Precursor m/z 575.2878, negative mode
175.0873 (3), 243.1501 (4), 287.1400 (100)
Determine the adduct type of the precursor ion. [2M-H]-
Exact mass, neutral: 288.1474
Which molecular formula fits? C16H20N2O3
Predicted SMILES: CCc1cccc(C(=O)NC2CC3CC(C(=O)O)CC32)n1
Instrument: Bruker timsTOF Pro 2
Collision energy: 40 eV
CCS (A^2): 236.6
